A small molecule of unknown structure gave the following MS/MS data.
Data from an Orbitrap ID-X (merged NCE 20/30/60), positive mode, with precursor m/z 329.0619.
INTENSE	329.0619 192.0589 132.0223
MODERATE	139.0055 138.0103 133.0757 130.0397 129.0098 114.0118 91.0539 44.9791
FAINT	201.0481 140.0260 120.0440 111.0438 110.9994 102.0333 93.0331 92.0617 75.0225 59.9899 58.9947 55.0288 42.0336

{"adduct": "[M+H]+", "formula": "C16H13ClN4S", "smiles": "Clc1ccccc1C1Nn2c(Cc3ccccc3)nnc2S1"}
